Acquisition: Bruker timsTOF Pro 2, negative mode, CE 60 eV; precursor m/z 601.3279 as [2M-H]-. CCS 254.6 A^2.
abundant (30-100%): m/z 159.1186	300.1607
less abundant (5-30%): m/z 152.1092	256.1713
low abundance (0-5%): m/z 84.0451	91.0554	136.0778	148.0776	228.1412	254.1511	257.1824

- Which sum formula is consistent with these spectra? C18H23NO3
- Give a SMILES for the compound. O=C(O)CC(c1ccccc1)C1CCN(C(=O)C2CC2)CC1
